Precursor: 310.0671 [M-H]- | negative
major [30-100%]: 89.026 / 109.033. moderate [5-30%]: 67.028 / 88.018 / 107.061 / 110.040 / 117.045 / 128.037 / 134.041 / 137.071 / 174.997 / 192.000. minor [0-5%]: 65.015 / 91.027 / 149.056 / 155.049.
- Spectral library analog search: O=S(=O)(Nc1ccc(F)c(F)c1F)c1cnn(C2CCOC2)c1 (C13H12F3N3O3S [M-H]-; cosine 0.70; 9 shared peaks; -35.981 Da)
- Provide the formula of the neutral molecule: C13H14FN3O3S
- Give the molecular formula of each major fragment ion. 137.071 C7H9N2O-; 117.045 C7H5N2-; 110.040 C6H5FN-; 107.061 C6H7N2-; 88.018 C6H2N-
- Inferred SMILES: O=S(=O)(Nc1ccccc1F)c1cnn(C2CCOC2)c1
- Assigned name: N-(2-fluorophenyl)-1-(oxolan-3-yl)-1H-pyrazole-4-sulfonamide
- Instrument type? Bruker timsTOF Pro 2
- CE: 60 eV
- Collision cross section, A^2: 169.6
